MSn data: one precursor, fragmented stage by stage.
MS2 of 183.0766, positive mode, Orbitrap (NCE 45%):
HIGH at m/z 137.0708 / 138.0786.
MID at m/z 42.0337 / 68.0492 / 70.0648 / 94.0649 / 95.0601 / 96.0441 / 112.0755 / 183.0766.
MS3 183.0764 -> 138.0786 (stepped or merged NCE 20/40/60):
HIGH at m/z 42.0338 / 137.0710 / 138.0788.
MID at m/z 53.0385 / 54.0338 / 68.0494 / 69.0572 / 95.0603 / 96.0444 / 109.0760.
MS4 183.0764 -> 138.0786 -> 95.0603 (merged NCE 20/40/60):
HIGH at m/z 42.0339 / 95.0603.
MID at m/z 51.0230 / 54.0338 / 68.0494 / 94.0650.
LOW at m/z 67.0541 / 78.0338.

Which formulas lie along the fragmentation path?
C8H11N2O3+ -(CHO2)-> C7H10N2O+ -(C2H3O)-> C5H7N2+
Q: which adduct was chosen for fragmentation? [M+H]+
Predicted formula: C8H10N2O3
Elucidated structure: Cc1nc(=O)[nH]c(C)c1CC(=O)O
